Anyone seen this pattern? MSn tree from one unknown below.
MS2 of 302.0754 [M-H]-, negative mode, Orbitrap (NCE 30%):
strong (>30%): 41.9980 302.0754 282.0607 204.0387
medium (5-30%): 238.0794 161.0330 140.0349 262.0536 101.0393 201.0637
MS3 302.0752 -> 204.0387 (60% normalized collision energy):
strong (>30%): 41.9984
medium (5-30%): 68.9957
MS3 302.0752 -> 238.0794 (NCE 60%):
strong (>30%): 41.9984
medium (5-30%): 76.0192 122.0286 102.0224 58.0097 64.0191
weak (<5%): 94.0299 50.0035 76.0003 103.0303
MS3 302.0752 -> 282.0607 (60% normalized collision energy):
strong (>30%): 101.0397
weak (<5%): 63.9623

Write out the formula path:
C12H11F3N3O3- -(C5H6O2)-> C7H5F3N3O-
C12H11F3N3O3- -(CHFO2)-> C11H10F2N3O-
{"formula": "C12H12F3N3O3", "smiles": "Cc1cc(C(F)(F)F)nc(C(=O)NCC2(C(=O)O)CC2)n1"}
